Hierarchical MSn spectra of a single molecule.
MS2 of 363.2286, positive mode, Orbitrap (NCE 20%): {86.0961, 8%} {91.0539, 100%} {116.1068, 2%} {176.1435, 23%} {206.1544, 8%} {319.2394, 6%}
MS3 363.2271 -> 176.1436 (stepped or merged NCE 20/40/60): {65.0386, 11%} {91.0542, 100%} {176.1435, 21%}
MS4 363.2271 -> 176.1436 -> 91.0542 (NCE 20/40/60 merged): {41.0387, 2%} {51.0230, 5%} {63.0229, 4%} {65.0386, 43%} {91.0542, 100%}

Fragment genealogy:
C20H31N2O4+ -(C8H13NO4)-> C12H18N+ -(C5H11N)-> C7H7+
Ionized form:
[M+H]+
Which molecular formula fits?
C20H30N2O4
Which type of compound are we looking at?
Benzenoids > Benzene and substituted derivatives
Identified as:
calpeptin
Structure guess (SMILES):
CCCCC(C=O)NC(=O)C(CC(C)C)NC(=O)OCc1ccccc1
